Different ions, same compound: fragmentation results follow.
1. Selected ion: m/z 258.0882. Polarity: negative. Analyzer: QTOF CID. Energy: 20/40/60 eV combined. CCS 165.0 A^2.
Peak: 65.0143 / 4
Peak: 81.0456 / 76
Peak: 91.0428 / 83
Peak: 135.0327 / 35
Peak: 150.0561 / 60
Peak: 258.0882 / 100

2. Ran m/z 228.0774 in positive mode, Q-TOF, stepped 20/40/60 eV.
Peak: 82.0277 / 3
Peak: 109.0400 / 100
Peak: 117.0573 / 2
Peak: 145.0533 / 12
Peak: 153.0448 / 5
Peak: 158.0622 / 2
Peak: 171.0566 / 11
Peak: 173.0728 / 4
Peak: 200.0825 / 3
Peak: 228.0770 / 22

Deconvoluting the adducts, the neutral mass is 259.0955 from 258.0882 as [M-H]-, 259.0963 from 228.0774 as [M+H-CH3OH]+.
formula: C13H13N3O3
fragments: from the [M+H-CH3OH]+ precursor, 171.0566 C10H7N2O+, 109.0400 C5H5N2O+
name: methyl 3-(1-methyl-1H-pyrazole-4-amido)benzoate
smiles: C(=O)(OC)c1cccc(NC(=O)c2cnn(C)c2)c1
